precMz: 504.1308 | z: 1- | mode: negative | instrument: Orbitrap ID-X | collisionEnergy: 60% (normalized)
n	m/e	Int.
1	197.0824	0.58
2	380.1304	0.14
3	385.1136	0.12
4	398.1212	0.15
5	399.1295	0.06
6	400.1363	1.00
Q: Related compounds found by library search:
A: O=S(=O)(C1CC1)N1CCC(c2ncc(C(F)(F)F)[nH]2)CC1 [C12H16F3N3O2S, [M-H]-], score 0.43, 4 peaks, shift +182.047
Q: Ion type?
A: [M-H]-
Q: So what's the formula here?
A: C26H21F2N5O2S
Q: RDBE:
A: 18
Q: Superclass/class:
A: Phenylbenzimidazoles
Q: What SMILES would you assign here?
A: C1CC1S(=O)(=O)Nc1cc(-c2ccc(F)cc2F)cc(-n2cnc3cc(-c4cnn(C)c4)ccc32)c1
